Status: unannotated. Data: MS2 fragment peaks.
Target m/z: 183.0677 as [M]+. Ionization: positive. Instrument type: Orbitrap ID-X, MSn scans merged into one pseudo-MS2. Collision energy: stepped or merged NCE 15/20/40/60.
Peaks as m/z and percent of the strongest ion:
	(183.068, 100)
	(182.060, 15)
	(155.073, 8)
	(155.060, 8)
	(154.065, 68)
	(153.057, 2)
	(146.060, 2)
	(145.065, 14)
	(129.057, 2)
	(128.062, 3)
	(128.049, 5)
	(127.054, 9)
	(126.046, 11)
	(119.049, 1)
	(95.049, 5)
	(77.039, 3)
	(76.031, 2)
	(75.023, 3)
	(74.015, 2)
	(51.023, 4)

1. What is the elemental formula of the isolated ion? C12H9NO+
2. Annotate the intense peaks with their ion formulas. 182.060 C12H8NO+; 155.073 C11H9N+; 154.065 C11H8N+; 95.049 C6H7O+
3. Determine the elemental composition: C12H9NO
4. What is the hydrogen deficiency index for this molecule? 9
5. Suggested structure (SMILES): c1ccc2c(c1)Nc1ccccc1O2
6. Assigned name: Phenoxazine
